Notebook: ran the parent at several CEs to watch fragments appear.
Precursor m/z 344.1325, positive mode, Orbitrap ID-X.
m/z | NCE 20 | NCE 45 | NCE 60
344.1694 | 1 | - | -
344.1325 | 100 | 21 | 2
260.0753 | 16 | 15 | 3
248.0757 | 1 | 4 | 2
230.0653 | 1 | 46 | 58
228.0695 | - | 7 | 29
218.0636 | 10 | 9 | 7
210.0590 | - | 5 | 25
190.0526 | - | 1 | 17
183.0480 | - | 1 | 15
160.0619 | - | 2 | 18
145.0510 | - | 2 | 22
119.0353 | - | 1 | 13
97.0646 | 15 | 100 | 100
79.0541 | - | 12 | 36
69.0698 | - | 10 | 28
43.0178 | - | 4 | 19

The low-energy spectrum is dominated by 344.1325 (C14H17F3N5O2+), the high-energy spectrum by 97.0646 (C6H9O+).
Selected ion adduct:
[M+H]+
What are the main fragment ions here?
260.0753 C9H9F3N5O+, 230.0653 C8H7F3N5+, 228.0695 C8H8F2N5O+, 210.0590 C8H6F2N5+, 190.0526 C8H5FN5+, 160.0619 C7H6N5+, 145.0510 C7H5N4+, 119.0353 C5H3N4+
Neutral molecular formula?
C14H16F3N5O2
Predicted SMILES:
FC(F)(F)c1nc(N2CCOC3(CCCOC3)C2)c2[nH]cnc2n1
